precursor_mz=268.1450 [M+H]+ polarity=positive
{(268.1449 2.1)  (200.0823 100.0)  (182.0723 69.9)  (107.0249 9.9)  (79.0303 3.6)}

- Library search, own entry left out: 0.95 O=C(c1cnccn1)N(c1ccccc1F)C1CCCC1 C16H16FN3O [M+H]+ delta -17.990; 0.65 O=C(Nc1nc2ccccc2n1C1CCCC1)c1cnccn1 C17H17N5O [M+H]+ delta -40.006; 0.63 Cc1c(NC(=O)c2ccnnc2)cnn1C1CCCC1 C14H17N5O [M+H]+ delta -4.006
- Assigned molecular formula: C16H17N3O
- Which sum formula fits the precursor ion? C16H18N3O+
- For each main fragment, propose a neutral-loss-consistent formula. 200.0823 C11H10N3O+, 182.0723 C11H8N3+, 107.0249 C5H3N2O+, 79.0303 C4H3N2+
- What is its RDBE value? 10
- Structure, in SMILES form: c1cccc(N(C(=O)c2cnccn2)C2CCCC2)c1
- Which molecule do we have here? N-cyclopentyl-N-phenylpyrazine-2-carboxamide
- Instrument: Bruker timsTOF Pro 2
- Energy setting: 20 eV
- Collision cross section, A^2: 158.7
